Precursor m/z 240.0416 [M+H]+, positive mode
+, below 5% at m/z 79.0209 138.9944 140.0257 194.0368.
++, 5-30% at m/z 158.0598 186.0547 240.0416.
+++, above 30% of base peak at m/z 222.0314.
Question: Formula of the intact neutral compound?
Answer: C11H10ClNO3
Question: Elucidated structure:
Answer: C1(=O)CCCN1c1cc(C(=O)O)ccc1Cl
Question: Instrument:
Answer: Orbitrap ID-X
Question: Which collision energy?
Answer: NCE 30%
